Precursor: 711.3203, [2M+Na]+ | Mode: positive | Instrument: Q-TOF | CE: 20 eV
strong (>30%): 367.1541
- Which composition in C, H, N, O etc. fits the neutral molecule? C18H21FN4O2
